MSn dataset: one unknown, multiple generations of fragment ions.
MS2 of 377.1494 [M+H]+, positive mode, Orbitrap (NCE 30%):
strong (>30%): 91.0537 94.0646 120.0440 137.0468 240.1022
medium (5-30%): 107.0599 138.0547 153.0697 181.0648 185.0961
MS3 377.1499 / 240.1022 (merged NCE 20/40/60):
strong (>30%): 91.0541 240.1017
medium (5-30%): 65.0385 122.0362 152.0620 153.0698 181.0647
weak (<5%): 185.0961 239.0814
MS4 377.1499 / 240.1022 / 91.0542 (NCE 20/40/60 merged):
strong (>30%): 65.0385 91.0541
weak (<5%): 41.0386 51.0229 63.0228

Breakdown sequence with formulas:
C22H21N2O4+, minus C7H7NO2 gives C15H14NO2+, minus C8H7NO2 gives C7H7+
1. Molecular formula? C22H20N2O4
2. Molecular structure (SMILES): COc1cc(C=NNc2ccccc2C(=O)O)ccc1OCc1ccccc1
